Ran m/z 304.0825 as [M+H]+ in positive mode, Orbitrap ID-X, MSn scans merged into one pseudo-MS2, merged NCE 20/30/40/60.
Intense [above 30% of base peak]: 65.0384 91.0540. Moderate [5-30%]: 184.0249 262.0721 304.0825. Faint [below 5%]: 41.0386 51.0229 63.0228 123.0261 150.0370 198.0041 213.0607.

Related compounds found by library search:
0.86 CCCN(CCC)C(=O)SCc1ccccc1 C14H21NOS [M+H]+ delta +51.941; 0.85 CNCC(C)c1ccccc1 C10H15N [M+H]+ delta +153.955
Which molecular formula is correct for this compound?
C16H17NOS2
Which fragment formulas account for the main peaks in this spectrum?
262.0721 C14H16NS2+; 184.0249 C8H10NS2+; 91.0540 C7H7+
How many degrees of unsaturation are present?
9
Any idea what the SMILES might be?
CSc1cc(C)n(Cc2ccccc2)c(=S)c1C(C)=O
